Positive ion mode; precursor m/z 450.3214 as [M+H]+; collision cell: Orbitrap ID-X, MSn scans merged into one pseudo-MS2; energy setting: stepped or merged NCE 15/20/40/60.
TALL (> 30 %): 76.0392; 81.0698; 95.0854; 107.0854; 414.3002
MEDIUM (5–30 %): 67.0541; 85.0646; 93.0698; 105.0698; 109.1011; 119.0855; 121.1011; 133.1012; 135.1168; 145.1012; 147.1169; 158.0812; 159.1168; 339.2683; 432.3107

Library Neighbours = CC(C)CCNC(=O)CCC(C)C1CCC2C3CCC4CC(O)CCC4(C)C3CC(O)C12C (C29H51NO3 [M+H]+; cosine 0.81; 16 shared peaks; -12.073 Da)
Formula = C26H43NO5
Rdbe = 6
Class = Steroids and steroid derivatives / Bile acids, alcohols and derivatives
Groups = carboxylic acid, amide, alcohol, steroid-type tetracycle
Smiles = C(=O)(O)CNC(=O)CCC(C)C1CCC2C3C(O)CC4CC(O)CCC4(C)C3CCC12C
